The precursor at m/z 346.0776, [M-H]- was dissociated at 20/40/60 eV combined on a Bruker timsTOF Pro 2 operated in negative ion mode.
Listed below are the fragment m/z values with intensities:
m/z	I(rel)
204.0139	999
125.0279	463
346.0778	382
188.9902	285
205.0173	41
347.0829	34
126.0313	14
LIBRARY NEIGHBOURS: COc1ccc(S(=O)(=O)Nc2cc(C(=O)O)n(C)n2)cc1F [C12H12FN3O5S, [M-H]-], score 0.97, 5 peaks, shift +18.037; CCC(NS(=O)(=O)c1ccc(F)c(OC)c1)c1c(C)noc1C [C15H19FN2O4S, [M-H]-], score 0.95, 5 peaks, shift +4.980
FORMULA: C14H18FNO6S
FRAGMENTS: 204.0139 C7H7FNO3S-, 188.9902 C6H4FNO3S-
SMILES: COc1ccc(S(=O)(=O)NCC2(C(=O)O)CCOCC2)cc1F
